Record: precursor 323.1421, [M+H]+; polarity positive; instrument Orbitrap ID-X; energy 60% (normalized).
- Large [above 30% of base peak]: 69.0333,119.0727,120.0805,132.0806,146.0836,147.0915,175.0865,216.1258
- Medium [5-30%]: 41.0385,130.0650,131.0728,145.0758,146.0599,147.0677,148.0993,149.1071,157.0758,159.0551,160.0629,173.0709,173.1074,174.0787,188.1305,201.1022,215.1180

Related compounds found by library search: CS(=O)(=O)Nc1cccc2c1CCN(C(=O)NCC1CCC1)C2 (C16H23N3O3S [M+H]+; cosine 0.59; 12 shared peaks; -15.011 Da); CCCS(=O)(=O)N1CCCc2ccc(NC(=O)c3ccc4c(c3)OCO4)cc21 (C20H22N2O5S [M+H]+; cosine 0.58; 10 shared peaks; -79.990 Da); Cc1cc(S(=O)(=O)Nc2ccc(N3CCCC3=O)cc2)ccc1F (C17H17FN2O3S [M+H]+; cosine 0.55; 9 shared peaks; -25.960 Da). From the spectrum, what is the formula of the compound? C16H22N2O3S. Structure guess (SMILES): CC(C)S(=O)(=O)Nc1ccc2c(c1)CN(C(=O)C1CC1)CC2.
